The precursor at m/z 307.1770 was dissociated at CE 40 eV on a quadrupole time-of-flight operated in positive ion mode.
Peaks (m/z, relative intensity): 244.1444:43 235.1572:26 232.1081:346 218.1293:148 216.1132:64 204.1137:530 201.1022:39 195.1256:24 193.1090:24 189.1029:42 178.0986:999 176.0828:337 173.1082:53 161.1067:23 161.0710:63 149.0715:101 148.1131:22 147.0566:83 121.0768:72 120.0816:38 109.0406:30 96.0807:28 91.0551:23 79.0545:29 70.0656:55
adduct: [M+H]+
formula: C15H22N4O3
smiles: C=CCOC(C)C(=O)N1CCCC(c2cc(C(N)=O)[nH]n2)C1
name: 3-{1-[2-(prop-2-en-1-yloxy)propanoyl]piperidin-3-yl}-1H-pyrazole-5-carboxamide
